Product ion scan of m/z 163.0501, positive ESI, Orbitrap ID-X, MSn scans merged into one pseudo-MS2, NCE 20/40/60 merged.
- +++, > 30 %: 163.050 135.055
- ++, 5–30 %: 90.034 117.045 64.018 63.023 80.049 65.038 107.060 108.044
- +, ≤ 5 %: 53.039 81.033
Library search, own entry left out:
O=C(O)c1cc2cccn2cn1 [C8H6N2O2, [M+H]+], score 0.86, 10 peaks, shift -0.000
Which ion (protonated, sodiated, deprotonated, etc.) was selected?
[M+H]+
Formula:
C8H6N2O2
Identify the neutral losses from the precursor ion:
CO (carbon monoxide) to 135.055, CH2O2 (formic acid (or H2O + CO)) to 117.045
Candidate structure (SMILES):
O=C(O)c1cccn2ccnc12
